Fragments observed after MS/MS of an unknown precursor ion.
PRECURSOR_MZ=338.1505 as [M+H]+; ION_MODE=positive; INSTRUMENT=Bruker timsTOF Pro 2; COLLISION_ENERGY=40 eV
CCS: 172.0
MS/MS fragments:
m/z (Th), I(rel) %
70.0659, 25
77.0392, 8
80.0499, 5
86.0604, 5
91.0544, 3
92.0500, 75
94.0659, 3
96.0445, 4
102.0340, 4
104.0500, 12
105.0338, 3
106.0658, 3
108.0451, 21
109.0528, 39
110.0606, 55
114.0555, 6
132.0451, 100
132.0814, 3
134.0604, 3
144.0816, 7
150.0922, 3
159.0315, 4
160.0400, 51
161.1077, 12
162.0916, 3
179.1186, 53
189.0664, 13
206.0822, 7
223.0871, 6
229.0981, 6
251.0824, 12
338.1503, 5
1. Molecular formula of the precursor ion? C19H20N3O3+
2. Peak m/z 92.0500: C6H6N+
3. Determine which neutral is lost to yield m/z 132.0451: C11H14N2O2
4. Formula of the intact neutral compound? C19H19N3O3
5. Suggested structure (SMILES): O=C(Cc1noc2ccccc12)N1CCC(OCc2ccncc2)C1
